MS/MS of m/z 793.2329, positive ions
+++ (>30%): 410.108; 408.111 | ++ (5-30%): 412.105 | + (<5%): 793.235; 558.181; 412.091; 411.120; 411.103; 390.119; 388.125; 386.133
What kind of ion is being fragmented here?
[2M+Na]+
Which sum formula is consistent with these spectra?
C19H25Cl2NO3
Looking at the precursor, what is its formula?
C38H50Cl4N2NaO6+
Degrees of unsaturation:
7
MS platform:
Bruker timsTOF Pro 2
Energy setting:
20 eV
Collision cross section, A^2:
263.1
